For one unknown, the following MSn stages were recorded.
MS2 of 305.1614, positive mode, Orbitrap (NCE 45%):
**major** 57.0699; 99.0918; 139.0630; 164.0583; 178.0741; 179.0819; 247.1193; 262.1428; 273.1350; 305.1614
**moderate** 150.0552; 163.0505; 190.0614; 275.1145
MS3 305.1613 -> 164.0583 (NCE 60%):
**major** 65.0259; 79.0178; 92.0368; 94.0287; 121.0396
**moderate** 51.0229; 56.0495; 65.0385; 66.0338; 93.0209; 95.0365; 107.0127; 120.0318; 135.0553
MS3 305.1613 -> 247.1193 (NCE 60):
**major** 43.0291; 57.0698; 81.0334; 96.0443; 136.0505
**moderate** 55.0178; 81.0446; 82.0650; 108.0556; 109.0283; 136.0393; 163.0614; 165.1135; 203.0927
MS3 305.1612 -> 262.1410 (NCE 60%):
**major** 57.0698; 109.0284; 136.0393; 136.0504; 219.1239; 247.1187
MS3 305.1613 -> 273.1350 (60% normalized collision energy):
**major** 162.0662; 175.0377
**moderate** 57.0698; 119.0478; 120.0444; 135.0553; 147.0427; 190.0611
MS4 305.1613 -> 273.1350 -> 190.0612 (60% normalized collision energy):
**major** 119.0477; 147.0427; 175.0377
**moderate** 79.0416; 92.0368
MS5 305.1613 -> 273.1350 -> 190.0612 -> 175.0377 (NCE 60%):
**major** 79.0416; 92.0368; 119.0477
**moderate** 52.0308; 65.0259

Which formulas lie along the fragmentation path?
C15H21N4O3+ -(C3H6O)-> C12H15N4O2+
C15H21N4O3+ -(C2H3O)-> C13H18N4O2+
C15H21N4O3+ -(CH4O)-> C14H17N4O2+
Question: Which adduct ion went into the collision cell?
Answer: [M+H]+
Question: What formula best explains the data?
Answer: C15H20N4O3
Question: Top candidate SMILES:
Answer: COc1ccc(OC)c(Nc2nc(=O)c(C(C)(C)C)n[nH]2)c1
